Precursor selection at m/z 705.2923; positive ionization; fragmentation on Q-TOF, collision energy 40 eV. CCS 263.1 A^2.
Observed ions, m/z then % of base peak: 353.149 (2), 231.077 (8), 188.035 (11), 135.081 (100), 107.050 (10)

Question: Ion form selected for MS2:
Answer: [2M+H]+
Question: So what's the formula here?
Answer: C20H20N2O4
Question: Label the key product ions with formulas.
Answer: 231.077 C12H11N2O3+; 188.035 C10H6NO3+; 135.081 C9H11O+; 107.050 C7H7O+
Question: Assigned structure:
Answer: c1(OCC)ccc(CN(C)C(=O)c2ccc3c(c2)C(=O)N(C)C3=O)cc1
